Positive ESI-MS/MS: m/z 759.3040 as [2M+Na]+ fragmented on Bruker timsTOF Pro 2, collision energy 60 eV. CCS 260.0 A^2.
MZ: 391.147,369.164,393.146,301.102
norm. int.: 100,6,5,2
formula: C18H25FN2O3S
smiles: N(C1CCCC1)S(=O)(=O)C1CCCN(C(=O)Cc2ccc(F)cc2)C1
name: N-cyclopentyl-1-[2-(4-fluorophenyl)acetyl]piperidine-3-sulfonamide
